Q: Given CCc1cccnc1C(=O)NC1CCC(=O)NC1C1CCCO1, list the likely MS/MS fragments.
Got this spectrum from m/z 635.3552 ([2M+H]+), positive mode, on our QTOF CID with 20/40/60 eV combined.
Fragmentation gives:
318.182 100 C17H24N3O3+
300.171 47 C17H22N3O2+
168.104 8
106.065 7 C7H8N+
134.061 4 C8H8NO+
151.086 3 C8H11N2O+
